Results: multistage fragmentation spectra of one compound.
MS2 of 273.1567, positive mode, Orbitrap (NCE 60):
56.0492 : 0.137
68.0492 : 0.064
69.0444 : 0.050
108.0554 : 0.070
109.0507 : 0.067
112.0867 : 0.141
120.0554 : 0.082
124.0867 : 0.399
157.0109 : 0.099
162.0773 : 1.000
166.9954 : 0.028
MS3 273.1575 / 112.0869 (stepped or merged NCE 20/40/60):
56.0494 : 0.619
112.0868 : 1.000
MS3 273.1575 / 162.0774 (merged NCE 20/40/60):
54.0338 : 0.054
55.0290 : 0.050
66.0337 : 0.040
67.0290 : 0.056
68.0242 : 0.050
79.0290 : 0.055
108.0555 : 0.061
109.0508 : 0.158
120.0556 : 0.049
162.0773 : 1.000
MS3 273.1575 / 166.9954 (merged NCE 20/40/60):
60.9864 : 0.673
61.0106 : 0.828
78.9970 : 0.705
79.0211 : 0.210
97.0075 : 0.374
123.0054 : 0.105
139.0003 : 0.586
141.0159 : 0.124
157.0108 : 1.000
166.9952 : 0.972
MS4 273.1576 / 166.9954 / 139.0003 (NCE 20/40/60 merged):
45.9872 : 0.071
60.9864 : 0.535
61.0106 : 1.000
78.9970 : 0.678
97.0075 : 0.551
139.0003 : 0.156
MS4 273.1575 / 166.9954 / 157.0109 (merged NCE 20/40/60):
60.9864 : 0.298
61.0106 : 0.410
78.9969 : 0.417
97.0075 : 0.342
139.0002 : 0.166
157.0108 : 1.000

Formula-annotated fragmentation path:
C12H17N8+, minus C7H7N5 gives C5H10N3+
C12H17N8+, minus C5H9N3 gives C7H8N5+
PRECURSOR_TYPE: [M+H]+
Identify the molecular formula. C12H16N8
Which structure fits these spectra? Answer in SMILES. Cc1cc(NCCc2nnc(C)n2C)n2ncnc2n1
